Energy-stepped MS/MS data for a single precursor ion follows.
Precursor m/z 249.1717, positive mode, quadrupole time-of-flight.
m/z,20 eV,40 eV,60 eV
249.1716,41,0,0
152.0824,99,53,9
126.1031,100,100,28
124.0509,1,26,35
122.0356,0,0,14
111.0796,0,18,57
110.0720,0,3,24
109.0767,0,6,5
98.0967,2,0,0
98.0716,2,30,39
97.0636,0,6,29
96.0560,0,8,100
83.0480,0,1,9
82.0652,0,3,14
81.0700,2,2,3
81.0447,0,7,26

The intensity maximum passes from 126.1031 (C6H12N3+) at low energy to 96.0560 (C4H6N3+) at high energy.
Q: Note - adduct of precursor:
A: [M+H]+
Q: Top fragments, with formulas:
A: 152.0824 C7H10N3O+; 126.1031 C6H12N3+; 124.0509 C5H6N3O+; 122.0356 C5H4N3O+; 110.0720 C5H8N3+; 98.0716 C4H8N3+; 96.0560 C4H6N3+; 82.0652 C5H8N+
Q: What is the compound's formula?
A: C13H20N4O
Q: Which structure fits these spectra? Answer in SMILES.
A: CCc1cc(NC(=O)NC2CC3CC3C2)n(C)n1
